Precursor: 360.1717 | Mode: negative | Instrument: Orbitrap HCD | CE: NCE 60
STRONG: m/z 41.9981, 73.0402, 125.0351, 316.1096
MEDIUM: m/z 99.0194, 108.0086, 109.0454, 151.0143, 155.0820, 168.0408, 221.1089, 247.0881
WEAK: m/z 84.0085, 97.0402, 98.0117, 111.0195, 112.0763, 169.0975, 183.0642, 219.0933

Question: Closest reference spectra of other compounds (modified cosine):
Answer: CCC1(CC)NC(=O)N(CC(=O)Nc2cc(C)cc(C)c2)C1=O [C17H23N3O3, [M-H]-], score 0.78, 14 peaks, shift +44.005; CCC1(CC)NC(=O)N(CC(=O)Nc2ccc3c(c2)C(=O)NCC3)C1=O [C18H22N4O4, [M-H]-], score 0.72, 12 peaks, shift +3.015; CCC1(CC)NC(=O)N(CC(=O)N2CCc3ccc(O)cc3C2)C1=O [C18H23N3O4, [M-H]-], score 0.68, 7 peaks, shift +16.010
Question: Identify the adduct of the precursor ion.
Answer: [M-H]-
Question: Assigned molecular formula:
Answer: C19H24FN3O3
Question: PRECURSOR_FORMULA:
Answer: C19H23FN3O3-
Question: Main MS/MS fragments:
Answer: 125.0351 C5H5N2O2-; 73.0402 C2H5N2O-; 41.9981 CNO-
Question: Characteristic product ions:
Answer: 41.9981 = cyanate
Question: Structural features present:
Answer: amide, imide, urea, benzene ring, aryl fluoride
Question: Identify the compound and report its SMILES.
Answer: CCC1(CC)NC(=O)N(CC(=O)NC2CCCc3ccc(F)cc32)C1=O
